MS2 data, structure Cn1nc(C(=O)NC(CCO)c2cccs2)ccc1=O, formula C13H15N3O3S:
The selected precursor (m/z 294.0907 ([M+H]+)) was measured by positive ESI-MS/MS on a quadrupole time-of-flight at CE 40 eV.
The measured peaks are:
{"peaks": [[70.0296, 6, "C3H4NO+"], [80.0134, 17, "C4H2NO+"], [93.0449, 3, "C5H5N2+"], [94.0293, 4, "C5H4NO+"], [97.0079, 3], [97.0115, 5, "C5H5S+"], [111.0268, 25, "C6H7S+"], [111.0552, 26, "C5H7N2O+"], [123.0250, 3, "C7H7S+"], [154.0616, 100, "C6H8N3O2+"]]}
Collision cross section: 172.2
